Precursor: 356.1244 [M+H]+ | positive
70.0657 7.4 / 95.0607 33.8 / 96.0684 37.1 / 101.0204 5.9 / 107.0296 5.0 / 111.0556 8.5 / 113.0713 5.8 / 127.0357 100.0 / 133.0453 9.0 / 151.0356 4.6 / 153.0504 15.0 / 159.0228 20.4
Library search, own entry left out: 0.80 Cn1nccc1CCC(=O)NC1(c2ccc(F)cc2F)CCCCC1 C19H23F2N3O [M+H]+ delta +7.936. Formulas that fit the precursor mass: C16H19F2N3O2S (+1.5 ppm), C11H14FN9O4 (+5.2 ppm), C18H26ClNS2 (-6.7 ppm); 88 CHNOPSFCl formulas within 10 ppm. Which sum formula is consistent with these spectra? C16H19F2N3O2S. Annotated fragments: 153.0504 C9H7F2+, 133.0453 C9H6F+, 127.0357 C7H5F2+, 96.0684 C5H8N2+, 95.0607 C5H7N2+. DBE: 8. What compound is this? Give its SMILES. Cc1c(S(=O)(=O)N2CCCC2Cc2cc(F)ccc2F)cnn1C. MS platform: Bruker timsTOF Pro 2. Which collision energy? 60 eV. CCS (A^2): 170.8.
